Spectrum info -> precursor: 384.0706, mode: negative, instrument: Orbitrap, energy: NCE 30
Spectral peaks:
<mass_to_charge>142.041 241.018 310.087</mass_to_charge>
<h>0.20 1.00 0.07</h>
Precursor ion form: [M-H]-. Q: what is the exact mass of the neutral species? 385.0780. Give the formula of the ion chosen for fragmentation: C16H14N7OS2-. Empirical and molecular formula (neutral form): C16H15N7OS2. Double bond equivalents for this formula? 13. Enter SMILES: CC(C)c1nnc(NC(=O)CSc2nnc3c(n2)[nH]c2ccccc23)s1. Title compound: N-(5-isopropyl-1,3,4-thiadiazol-2-yl)-2-(5H-[1,2,4]triazino[5,6-b]indol-3-ylsulfanyl)acetamide.
